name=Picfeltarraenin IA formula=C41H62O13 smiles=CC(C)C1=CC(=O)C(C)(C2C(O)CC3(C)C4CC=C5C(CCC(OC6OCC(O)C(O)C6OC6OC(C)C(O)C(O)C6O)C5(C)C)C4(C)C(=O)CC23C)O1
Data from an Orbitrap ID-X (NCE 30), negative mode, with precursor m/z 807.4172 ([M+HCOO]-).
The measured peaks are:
strong (>30%): 59.0133 [C2H3O2-] 615.3547 [C35H51O9-] 761.4104 [C41H61O13-]
